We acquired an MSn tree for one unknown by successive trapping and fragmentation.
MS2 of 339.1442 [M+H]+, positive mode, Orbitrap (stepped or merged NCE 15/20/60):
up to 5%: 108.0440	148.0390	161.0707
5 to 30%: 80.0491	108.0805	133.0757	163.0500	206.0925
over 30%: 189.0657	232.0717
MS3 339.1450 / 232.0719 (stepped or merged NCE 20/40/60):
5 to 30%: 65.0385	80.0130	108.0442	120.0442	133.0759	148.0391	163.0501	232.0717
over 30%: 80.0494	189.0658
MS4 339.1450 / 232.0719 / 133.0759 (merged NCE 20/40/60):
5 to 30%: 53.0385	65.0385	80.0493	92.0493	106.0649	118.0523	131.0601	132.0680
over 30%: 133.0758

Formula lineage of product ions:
C18H19N4O3+, minus C7H9N gives C11H10N3O3+, minus C3HNO3 gives C8H9N2+
1. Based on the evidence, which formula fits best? C18H18N4O3
2. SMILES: Cc1cccc(NC(=O)NCCn2nc(-c3ccco3)ccc2=O)c1
